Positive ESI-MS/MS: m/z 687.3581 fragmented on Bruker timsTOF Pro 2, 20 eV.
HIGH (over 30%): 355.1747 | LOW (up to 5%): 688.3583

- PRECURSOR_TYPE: [2M+Na]+
- Theoretical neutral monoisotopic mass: 332.1848
- What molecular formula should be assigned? C17H24N4O3
- Which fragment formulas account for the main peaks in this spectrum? 355.1747 C17H24N4NaO3+
